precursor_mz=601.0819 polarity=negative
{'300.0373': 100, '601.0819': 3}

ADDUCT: [2M-H]-
FORMULA: C12H15NO4S2
INSTRUMENT: Bruker timsTOF Pro 2
COLLISION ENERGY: 20 eV
CCS: 216.0
